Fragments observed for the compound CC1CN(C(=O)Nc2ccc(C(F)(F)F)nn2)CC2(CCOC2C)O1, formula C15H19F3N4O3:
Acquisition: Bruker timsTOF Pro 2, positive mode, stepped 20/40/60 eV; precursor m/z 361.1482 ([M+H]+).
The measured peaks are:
71.050 10 "C4H7O+"
84.045 7 "C4H6NO+"
88.076 12 "C4H10NO+"
97.066 21 "C6H9O+"
115.076 27 "C6H11O2+"
128.108 4 "C7H14NO+"
142.011 3
164.044 5 "C5H5F3N3+"
172.134 48 "C9H18NO2+"
190.023 37 "C6H3F3N3O+"
198.113 20 "C10H16NO3+"
361.149 100 "C15H20F3N4O3+"
Collision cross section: 184.8
